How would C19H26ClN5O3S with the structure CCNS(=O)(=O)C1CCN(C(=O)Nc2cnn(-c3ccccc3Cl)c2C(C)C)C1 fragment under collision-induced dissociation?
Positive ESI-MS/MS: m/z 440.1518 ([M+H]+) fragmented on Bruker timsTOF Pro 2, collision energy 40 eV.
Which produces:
strong (>30%): 262.0744 [C13H13ClN3O+]
medium (5-30%): 220.0280 [C10H7ClN3O+] 179.0855
weak (<5%): 219.0690 [C12H12ClN2+] 141.1031
Ion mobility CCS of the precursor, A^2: 204.5
